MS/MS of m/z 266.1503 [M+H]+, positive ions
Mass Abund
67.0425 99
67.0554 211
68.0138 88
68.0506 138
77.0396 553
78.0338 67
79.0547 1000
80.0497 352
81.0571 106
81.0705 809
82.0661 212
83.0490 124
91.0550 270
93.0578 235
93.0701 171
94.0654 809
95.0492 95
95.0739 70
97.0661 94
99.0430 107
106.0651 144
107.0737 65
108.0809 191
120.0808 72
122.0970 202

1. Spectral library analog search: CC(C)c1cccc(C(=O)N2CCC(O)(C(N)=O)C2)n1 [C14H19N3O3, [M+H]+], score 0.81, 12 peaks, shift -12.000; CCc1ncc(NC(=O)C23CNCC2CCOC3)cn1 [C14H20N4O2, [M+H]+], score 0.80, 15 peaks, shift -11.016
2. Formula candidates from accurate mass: C13H19N3O3 (+1.4 ppm), C10H20FN3O4 (-2.9 ppm), C7H20N7O2P (+5.3 ppm), C11H16FN7 (-7.9 ppm), C13H19F4N (-8.8 ppm); 10 CHNOPSFCl formulas within 10 ppm
3. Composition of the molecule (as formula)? C13H19N3O3
4. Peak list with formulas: 81.0705 C6H9+, 80.0497 C5H6N+, 79.0547 C6H7+
5. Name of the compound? N-cyclopropyl-2-[5-(oxepan-4-yl)-1,2,4-oxadiazol-3-yl]acetamide
6. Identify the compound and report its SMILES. O=C(Cc1noc(C2CCCOCC2)n1)NC1CC1
7. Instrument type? Bruker timsTOF Pro 2
8. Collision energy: 60 eV
9. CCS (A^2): 161.5
